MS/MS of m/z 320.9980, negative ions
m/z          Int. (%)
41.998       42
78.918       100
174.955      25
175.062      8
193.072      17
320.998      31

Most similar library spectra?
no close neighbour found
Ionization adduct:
[M-H]-
MONOISOTOPIC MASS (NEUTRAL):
322.0065
Which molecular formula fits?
C12H11BrN4O2
Which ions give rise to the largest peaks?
175.062 C8H7N4O-, 78.918 Br-, 41.998 CNO-
Characteristic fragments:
78.918 = bromide, 41.998 = cyanate
What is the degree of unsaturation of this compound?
9
In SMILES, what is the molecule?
C1(NC(=O)c2ccc(Br)o2)CN(c2cnccn2)C1
MS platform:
Orbitrap ID-X
Which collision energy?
NCE 20%
